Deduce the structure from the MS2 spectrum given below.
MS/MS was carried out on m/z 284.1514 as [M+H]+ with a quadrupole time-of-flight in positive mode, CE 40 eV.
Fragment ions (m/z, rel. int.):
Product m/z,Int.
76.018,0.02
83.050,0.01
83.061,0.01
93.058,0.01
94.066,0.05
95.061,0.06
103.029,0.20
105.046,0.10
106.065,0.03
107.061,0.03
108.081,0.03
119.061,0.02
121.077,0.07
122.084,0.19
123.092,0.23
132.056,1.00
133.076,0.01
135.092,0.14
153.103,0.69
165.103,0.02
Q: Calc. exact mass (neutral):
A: 283.1433
Q: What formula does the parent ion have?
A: C15H18N5O+
Q: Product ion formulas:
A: 153.103 C8H13N2O+; 132.056 C7H6N3+; 123.092 C7H11N2+; 122.084 C7H10N2+; 103.029 C6H3N2+
Q: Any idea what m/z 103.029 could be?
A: C6H3N2+
Q: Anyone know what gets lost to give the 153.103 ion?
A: C7H5N3
Q: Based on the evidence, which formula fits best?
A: C15H17N5O
Q: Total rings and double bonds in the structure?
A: 10
Q: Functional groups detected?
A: aniline nitrogen; nitrile; pyridine; pyrazole
Q: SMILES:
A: Cn1nccc1C1OCCC1CNc1ccc(C#N)cn1
